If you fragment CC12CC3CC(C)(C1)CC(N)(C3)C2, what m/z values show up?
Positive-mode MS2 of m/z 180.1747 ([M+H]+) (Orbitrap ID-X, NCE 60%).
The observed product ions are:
107.0853 100 C8H11+
163.1483 16 C12H19+
93.0696 14 C7H9+
91.0540 12 C7H7+
105.0697 8 C8H9+
121.1010 7 C9H13+
95.0853 6 C7H11+
